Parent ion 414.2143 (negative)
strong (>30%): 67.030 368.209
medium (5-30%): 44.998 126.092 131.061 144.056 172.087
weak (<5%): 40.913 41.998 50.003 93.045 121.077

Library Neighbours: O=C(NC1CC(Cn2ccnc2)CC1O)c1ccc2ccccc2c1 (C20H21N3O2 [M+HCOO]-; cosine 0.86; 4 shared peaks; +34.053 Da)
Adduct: [M+HCOO]-
Formula: C20H27N5O2
Precursor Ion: C21H28N5O4-
Fragments: 368.209 C20H26N5O2-, 172.087 C10H10N3-, 67.030 C3H3N2-
Diagnostic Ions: 41.998 = cyanate
Groups: amide, pyridine, imidazole
Smiles: CC(CC(=O)NCc1cccnc1-n1ccnc1)NC(=O)C1CCCCC1
Instrument: Orbitrap ID-X
Collision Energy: stepped or merged NCE 15/20/60
